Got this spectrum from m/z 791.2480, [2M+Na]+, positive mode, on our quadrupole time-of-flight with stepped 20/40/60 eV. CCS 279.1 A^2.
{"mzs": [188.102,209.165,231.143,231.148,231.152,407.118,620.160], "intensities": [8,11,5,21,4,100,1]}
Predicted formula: C18H25ClN2O3S. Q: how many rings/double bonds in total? 7. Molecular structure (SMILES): CNCC1CCN(C(=O)C2(S(=O)(=O)c3ccc(Cl)cc3)CCCC2)C1.
